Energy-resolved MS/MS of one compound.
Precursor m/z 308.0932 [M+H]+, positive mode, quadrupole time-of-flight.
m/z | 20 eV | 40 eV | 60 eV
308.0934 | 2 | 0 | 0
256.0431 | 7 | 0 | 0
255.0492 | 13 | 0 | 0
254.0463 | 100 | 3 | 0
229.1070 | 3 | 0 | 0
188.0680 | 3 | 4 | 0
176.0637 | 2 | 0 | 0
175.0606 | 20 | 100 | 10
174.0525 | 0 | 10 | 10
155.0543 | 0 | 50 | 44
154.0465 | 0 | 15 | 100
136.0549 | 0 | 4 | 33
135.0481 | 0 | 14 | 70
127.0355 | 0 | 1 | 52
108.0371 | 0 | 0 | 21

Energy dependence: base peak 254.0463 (C9H11F3NO2S+) at low CE -> 154.0465 (C8H6F2N+) at high CE.
1. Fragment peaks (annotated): 254.0463 C9H11F3NO2S+; 154.0465 C8H6F2N+; 127.0355 C7H5F2+
2. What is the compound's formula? C13H16F3NO2S
3. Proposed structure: CN(CC1CC1)c1ccc(S(C)(=O)=O)cc1C(F)(F)F
4. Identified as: N-(cyclopropylmethyl)-4-methanesulfonyl-N-methyl-2-(trifluoromethyl)aniline
